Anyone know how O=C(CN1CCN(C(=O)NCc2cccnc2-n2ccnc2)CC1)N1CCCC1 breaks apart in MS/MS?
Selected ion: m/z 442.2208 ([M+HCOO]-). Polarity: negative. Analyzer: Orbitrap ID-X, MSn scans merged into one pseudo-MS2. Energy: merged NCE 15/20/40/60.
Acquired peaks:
# m/z, relative abundance, label
44.998, 766, 
50.003, 79, C3N-
67.030, 136, C3H3N2-
93.045, 151, C5H5N2-
117.045, 40, C7H5N2-
144.056, 340, C8H6N3-
199.062, 37, C10H7N4O-
396.215, 1000, C20H26N7O2-
